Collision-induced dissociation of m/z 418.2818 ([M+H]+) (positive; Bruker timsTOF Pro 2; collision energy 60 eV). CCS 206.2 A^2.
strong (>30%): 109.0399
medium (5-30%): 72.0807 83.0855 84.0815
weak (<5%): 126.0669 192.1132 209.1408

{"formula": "C22H35N5O3", "smiles": "CC(C)C(NC(=O)C1CCCCC1)C(=O)N1CCC(NC(=O)c2cnn(C)c2)CC1"}
